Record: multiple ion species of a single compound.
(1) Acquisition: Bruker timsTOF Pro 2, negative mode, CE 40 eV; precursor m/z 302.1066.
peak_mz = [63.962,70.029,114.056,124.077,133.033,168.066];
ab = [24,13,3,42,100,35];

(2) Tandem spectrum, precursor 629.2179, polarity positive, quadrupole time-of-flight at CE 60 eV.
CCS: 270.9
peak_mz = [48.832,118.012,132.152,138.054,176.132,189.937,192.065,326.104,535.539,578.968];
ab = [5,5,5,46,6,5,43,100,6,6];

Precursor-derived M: 303.1139 from 302.1066 as [M-H]-; 303.1143 from 629.2179 as [2M+Na]+.
1. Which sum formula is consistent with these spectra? C13H21NO5S
2. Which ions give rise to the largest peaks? from the [2M+Na]+ precursor, 326.104 C13H21NNaO5S+; 138.054 C5H9NNaO2+
3. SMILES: O=C(O)C1CCN(C(=O)CCS(=O)(=O)C2CCCC2)C1
